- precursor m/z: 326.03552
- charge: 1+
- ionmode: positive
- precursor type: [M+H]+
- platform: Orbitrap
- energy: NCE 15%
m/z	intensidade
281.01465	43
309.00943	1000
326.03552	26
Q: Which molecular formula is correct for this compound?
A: C13H12ClN3O3S
Q: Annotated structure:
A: COc1ccc(Cl)cc1-c1cc(=O)[nH]c(=S)n1CC(N)=O
